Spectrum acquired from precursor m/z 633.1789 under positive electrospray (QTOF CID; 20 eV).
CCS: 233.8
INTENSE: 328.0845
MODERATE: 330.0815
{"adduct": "[2M+Na]+", "neutral_mass": "305.0946", "formula": "C13H15N5O2S"}
